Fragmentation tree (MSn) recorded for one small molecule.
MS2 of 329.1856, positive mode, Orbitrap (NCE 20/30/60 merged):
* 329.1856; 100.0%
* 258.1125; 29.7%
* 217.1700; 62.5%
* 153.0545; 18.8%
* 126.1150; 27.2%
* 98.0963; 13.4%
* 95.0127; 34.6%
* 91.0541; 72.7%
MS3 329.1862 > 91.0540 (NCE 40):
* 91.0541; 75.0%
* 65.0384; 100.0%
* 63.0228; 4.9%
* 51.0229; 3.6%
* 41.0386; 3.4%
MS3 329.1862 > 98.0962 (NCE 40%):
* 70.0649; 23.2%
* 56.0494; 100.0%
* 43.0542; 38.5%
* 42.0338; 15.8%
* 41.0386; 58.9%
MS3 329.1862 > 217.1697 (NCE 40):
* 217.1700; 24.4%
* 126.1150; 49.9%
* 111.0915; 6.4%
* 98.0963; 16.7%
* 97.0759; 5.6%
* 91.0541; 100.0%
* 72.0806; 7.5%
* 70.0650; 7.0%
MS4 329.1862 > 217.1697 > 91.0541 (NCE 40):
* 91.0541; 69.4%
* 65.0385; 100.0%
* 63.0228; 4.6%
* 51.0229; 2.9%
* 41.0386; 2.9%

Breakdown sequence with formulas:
C19H25N2O3+ -(C12H18N2O3)-> C7H7+
C19H25N2O3+ -(C13H13NO3)-> C6H12N+
C19H25N2O3+ -(C5H4O3)-> C14H21N2+ -(C7H14N2)-> C7H7+
Question: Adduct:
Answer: [M+H]+
Question: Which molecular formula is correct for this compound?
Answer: C19H24N2O3
Question: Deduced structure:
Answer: CC(CN1CCN(Cc2ccccc2)CC1)OC(=O)c1ccco1
Question: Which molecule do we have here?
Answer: 2-(4-benzyl-1-piperazinyl)-1-methylethyl 2-furoate
